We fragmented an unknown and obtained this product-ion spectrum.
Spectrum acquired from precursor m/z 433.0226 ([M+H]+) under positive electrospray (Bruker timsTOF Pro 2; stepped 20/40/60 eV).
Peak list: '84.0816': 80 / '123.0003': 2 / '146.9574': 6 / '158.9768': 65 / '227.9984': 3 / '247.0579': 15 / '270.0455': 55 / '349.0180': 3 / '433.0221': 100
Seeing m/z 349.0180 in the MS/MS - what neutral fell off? C4H4S. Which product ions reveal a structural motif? 84.0816 = tetrahydropyridinium (piperidine type). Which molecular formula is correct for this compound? C17H18Cl2N2O3S2. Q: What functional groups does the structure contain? amide; sulfonamide; benzene ring; piperidine; thiophene; aryl chloride. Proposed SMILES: O=C(Cc1ccc(Cl)c(Cl)c1)N1CCC(NS(=O)(=O)c2cccs2)CC1.
